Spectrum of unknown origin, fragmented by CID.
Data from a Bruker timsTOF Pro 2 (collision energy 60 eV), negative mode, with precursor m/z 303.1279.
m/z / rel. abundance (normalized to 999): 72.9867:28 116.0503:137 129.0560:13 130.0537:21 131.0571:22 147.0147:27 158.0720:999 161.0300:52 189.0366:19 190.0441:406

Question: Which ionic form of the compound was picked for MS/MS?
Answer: [M-H]-
Question: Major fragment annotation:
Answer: 190.0441 C9H8N3S-; 158.0720 C9H8N3-
Question: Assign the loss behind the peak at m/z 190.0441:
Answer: C6H11NO
Question: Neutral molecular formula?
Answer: C15H20N4OS
Question: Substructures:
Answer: amide; thioether; benzene ring
Question: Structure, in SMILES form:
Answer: Cc1ccc(-c2nnc(SCCCC(=O)N(C)C)[nH]2)cc1
Question: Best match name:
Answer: N,N-dimethyl-4-{[5-(4-methylphenyl)-4H-1,2,4-triazol-3-yl]sulfanyl}butanamide
